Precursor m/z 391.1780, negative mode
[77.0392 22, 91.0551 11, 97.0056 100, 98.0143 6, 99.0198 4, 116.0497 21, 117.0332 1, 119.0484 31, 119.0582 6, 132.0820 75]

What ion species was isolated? [M-H]-. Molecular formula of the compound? C22H24N4O3. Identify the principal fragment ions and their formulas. 132.0820 C9H10N-, 119.0484 C8H7O-, 116.0497 C8H6N-, 91.0551 C7H7-, 77.0392 C6H5-. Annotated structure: CC1CN(C(=O)NCc2nc(Cc3ccccc3)no2)CC(c2ccccc2)O1. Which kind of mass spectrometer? Bruker timsTOF Pro 2. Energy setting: 60 eV. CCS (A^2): 202.2.
